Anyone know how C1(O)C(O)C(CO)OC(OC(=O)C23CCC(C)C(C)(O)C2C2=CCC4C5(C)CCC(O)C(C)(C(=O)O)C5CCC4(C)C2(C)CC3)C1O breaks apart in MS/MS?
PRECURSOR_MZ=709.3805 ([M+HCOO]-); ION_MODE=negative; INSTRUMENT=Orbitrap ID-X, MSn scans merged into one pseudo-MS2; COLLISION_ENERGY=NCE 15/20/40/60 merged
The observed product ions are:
{(663.373,999),(501.320,267),(483.310,218),(439.320,417),(421.310,256),(379.300,87),(113.024,71),(101.024,112),(89.024,103),(71.050,191),(71.013,177),(60.993,112),(59.013,374)}
